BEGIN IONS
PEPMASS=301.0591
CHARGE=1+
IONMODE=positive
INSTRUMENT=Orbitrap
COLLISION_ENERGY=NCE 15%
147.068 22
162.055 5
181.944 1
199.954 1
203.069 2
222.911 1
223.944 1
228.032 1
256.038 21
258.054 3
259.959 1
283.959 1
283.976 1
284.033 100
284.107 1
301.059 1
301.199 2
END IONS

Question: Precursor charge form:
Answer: [M+H]+
Question: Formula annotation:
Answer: C10H12N4O5S
Question: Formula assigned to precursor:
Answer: C10H13N4O5S+
Question: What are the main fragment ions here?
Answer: 284.033 C10H10N3O5S+, 256.038 C9H10N3O4S+
Question: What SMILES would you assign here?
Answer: CN1c2cc(O)c(N=NC(N)=O)cc2CC1S(=O)(=O)O
Question: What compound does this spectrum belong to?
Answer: Carbazochrome sulfonic acid
